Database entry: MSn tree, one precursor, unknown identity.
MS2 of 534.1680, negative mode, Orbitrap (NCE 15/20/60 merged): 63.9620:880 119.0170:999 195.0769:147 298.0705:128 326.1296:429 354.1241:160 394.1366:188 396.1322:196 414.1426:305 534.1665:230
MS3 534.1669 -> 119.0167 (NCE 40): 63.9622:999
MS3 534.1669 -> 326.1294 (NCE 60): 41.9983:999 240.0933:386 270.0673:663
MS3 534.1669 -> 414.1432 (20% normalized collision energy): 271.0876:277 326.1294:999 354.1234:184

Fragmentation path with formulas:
C23H28F4N3O5S- -(C19H21F4N3O3)-> C4H7O2S-
The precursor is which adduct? [M-H]-
Give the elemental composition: C23H29F4N3O5S
Suggested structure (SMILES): c1cc(F)ccc1C(NC(CS(=O)(=O)CC1CC1)C(=O)NC(CC)C(=O)C(=O)NC1CC1)C(F)(F)F
